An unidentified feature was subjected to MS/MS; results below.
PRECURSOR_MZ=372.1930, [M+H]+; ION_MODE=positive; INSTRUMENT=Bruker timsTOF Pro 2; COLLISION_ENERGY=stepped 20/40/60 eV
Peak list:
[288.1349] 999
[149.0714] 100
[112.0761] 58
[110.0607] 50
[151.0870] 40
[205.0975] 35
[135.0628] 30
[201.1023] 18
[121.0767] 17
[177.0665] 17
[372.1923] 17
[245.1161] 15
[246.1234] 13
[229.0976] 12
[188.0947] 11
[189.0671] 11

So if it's [M+H]+, the molecule itself is 372.1930 - 1.0073 = 371.1857 Da.
Formula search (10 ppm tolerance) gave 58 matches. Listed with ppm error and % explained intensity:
C13H25N9O2S +1.4 ppm, 98%
C20H25N3O4 +3.3 ppm, 97%
C15H26ClN7O2 +5.6 ppm, 96%
C14H26N7O3P +6.1 ppm, 98%
Fragment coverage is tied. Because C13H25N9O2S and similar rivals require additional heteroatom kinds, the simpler C20H25N3O4 is chosen (+3.3 ppm; RDBE 10).
Annotated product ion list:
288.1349 C15H18N3O3+, loss of C5H8O
151.0870 C8H11N2O+, loss of C12H15NO3
149.0714 C8H9N2O+, loss of C12H17NO3
112.0761 C6H10NO+, loss of C14H16N2O3
110.0607 C6H8NO+, loss of C14H18N2O3
Bond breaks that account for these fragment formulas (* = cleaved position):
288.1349 *N1CCOc2ccc(NC(=O)Cc3c(C)noc3C)cc21
151.0870 *Nc1ccc2c(c1)N(*)CCO2
149.0714 *Nc1ccc2c(c1)N(*)CCO2
112.0761 *Cc1c(C)noc1C
Output: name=2-(3,5-dimethyl-1,2-oxazol-4-yl)-N-[4-(2,2-dimethylpropanoyl)-3,4-dihydro-2H-1,4-benzoxazin-6-yl]acetamide; formula=C20H25N3O4; smiles=Cc1noc(C)c1CC(=O)Nc1ccc2c(c1)N(C(=O)C(C)(C)C)CCO2
